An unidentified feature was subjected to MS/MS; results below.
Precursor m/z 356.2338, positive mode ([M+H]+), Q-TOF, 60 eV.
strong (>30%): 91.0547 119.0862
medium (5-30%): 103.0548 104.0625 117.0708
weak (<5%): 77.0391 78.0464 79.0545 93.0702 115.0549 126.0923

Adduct [M+H]+ -> M = 356.2338 - 1.0073 = 355.2265 Da
Of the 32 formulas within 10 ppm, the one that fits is C21H29N3O2 (+1.5 ppm, RDBE 9).
Fragment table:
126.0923 C7H12NO+, loss of C14H18N2O
119.0862 C9H11+, loss of C12H19N3O2
117.0708 C9H9+, loss of C12H21N3O2
115.0549 C9H7+, loss of C12H23N3O2
104.0625 C8H8+, loss of C13H22N3O2
103.0548 C8H7+, loss of C13H23N3O2
93.0702 C7H9+, loss of C14H21N3O2
91.0547 C7H7+, loss of C14H23N3O2; benzyl/tropylium
77.0391 C6H5+, loss of C15H25N3O2; phenyl
Candidate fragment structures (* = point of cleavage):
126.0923 *c1c(CC)noc1CC
119.0862 *Cc1ccc(CC)cc1
117.0708 *Cc1ccc(CC)cc1
104.0625 *c1ccc(CC)cc1
Verdict: 1-cyclopropyl-3-[(3,5-diethyl-1,2-oxazol-4-yl)methyl]-1-[(4-ethylphenyl)methyl]urea, formula C21H29N3O2, SMILES CCc1ccc(CN(C(=O)NCc2c(CC)noc2CC)C2CC2)cc1.
Closely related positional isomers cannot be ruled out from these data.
